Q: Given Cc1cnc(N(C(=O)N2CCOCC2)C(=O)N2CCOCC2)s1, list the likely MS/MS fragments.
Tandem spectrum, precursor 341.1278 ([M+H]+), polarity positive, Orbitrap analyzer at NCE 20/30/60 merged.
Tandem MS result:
42.034 <8> C2H4N+, 70.028 <76> C3H4NO+, 114.055 <100> C5H8NO2+, 139.032 <3>, 201.123 <3>, 210.070 <25> C9H12N3OS+, 254.059 <36> C10H12N3O3S+, 341.128 <7> C14H21N4O4S+
